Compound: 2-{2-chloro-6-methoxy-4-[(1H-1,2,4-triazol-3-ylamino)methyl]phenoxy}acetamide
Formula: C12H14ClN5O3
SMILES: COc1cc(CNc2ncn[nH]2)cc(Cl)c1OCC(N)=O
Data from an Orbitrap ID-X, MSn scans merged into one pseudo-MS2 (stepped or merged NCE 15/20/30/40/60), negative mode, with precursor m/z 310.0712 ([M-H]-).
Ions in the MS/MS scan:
82.0280 77
83.0359 100
95.0359 14
196.0156 10
250.0487 27
253.0481 15
278.0436 61
310.0692 43
